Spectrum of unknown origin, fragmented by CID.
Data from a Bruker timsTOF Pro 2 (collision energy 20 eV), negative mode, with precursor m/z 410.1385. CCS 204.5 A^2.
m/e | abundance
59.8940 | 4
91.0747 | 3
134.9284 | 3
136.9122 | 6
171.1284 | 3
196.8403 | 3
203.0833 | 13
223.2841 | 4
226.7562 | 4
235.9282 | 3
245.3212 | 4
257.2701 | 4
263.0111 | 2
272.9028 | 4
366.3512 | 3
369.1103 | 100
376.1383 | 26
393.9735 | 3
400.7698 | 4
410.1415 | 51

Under [M-H]-, neutral M equals 410.1385 + 1.0073 = 411.1458 Da.
Accurate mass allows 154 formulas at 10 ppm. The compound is C21H22ClN5O2 (-1.0 ppm, 13 rings plus double bonds).
Assigned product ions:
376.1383 C21H19ClN5-, loss of H2O2
203.0833 C11H11N2O2-, loss of C10H10ClN3
Assigned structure Cc1ccc(CNC(=O)NCC(=O)NCc2c(Cl)cccc2-n2ccnc2)cc1; molecular formula C21H22ClN5O2.
